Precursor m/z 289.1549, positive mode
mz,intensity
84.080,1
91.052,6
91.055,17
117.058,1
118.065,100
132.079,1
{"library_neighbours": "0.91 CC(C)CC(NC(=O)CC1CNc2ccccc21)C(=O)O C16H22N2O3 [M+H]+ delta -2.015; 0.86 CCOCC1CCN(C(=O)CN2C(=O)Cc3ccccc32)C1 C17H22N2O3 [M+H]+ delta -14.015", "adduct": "[M+H]+", "neutral_mass": "288.1474", "candidate_formulas": "C16H20N2O3 (+0.8 ppm), C9H20N8OS (-1.6 ppm), C13H21FN2O4 (-3.2 ppm); 20 CHNOPSFCl formulas within 10 ppm", "formula": "C16H20N2O3", "fragments": "118.065 C8H8N+, 91.055 C7H7+", "diagnostic_ions": "91.055 = benzyl/tropylium", "smiles": "CC(=O)N1c2ccccc2CC1C(=O)N1CCOC(C)C1", "instrument": "Bruker timsTOF Pro 2", "collision_energy": "60 eV", "ccs": "162.6"}
